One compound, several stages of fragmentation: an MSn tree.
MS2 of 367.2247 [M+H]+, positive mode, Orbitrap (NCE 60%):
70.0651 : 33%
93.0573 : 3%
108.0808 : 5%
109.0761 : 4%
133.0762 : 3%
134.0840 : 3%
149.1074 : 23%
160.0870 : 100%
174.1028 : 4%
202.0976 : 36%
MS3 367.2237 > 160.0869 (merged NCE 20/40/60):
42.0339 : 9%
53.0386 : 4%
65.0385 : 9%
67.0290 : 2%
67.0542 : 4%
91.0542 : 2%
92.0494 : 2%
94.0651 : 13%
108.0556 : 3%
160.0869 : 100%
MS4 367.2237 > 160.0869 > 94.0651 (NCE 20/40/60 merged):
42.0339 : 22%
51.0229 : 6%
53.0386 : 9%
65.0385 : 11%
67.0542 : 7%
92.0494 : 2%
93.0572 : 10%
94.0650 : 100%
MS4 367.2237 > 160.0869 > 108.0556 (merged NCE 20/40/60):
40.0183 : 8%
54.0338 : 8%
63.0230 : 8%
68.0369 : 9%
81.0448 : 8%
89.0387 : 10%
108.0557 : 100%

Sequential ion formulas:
C20H27N6O+ -(C11H17N3O)-> C9H10N3+ -(C3H2N2)-> C6H8N+
C20H27N6O+ -(C11H17N3O)-> C9H10N3+ -(C4H4)-> C5H6N3+
Q: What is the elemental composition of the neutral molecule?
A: C20H26N6O
Q: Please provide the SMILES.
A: Cc1nc2ccnn2c(C)c1CCC(=O)N1CCCC1c1c(C)n[nH]c1C
